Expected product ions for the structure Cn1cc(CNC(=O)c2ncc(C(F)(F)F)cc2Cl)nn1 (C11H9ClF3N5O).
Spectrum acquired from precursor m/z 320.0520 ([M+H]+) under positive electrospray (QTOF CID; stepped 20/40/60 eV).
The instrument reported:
(111.0558 97) (159.9768 95) (179.9829 565) [C6H2ClF3N+] (207.9778 213) [C7H2ClF3NO+] (225.0044 353) [C7H5ClF3N2O+] (250.0356 94) (320.0522 1000) [C11H10ClF3N5O+]
